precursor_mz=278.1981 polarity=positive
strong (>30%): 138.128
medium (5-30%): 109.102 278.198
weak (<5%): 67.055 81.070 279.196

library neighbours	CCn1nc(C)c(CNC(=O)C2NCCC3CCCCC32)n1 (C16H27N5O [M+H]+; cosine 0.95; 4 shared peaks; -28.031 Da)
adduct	[M+H]+
neutral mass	277.1903
formula	C14H23N5O
fragments	138.128 C9H16N+; 109.102 C8H13+; 67.055 C5H7+
groups	amide, secondary amine, piperidine
smiles	C1CC2CCCCC2C(C(=O)NCc2cn(C)nn2)N1
name	N-[(1-methyl-1H-1,2,3-triazol-4-yl)methyl]-decahydroisoquinoline-1-carboxamide
instrument	Bruker timsTOF Pro 2
collision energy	stepped 20/40/60 eV
ccs	165.1
